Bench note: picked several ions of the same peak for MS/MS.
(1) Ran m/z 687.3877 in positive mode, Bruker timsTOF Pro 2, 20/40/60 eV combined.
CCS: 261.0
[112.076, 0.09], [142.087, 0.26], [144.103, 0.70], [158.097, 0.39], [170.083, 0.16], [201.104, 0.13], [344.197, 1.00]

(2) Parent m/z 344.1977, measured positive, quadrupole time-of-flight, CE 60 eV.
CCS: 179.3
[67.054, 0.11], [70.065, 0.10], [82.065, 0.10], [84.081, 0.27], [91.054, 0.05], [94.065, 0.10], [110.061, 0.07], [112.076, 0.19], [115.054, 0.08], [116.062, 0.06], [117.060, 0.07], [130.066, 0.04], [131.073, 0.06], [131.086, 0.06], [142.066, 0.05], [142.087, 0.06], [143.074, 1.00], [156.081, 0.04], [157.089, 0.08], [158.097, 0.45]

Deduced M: 343.1902 from 687.3877 as [2M+H]+; 343.1904 from 344.1977 as [M+H]+.
{"formula": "C19H25N3O3", "fragments": "from the [M+H]+ precursor, 158.097 C11H12N+; 143.074 C10H9N+; 112.076 C6H10NO+; 84.081 C5H10N+; 67.054 C5H7+", "name": "methyl 1-{[2-(7-methyl-1H-indol-3-yl)ethyl]carbamoyl}piperidine-4-carboxylate", "smiles": "COC(=O)C1CCN(C(=O)NCCc2c[nH]c3c(C)cccc23)CC1"}
